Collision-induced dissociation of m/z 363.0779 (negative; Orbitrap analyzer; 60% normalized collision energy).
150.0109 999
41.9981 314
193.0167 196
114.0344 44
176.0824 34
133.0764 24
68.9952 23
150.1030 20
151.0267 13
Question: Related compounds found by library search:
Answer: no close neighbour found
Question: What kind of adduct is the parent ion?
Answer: [M+Cl]-
Question: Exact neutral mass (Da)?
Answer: 328.1091
Question: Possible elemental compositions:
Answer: C17H17ClN4O (-1.8 ppm), C14H20N2O5S (-2.4 ppm), C10H14ClFN10 (+2.9 ppm); 34 CHNOPSFCl formulas within 5 ppm
Question: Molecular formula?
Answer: C17H17ClN4O
Question: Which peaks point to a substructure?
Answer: 41.9981 = cyanate
Question: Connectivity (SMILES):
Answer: O=C(c1cc2cc(Cl)ccc2[nH]1)N1CCCCC1c1ncc[nH]1
